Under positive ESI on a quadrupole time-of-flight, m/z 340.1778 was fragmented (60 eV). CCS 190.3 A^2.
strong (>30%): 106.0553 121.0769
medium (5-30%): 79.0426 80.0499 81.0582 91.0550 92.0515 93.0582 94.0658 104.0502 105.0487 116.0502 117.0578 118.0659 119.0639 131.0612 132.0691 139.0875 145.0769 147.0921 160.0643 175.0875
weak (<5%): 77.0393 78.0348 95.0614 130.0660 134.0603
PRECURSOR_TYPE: [M+H]+
What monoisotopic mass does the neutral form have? 339.1695
Parent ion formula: C18H22N5O2+
Propose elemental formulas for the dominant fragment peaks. 175.0875 C10H11N2O+; 147.0921 C9H11N2+; 121.0769 C7H9N2+; 118.0659 C8H8N+; 117.0578 C8H7N+
Peak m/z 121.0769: C7H9N2+
Product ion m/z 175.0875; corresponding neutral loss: C8H11N3O
What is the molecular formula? C18H21N5O2
Identify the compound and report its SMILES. CN(C)c1ccnc(C(=O)NC2CC(=O)N(C)C2c2cccnc2)c1
Chemical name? 4-(dimethylamino)-N-[(2S,3R)-1-methyl-5-oxo-2-(pyridin-3-yl)pyrrolidin-3-yl]pyridine-2-carboxamide
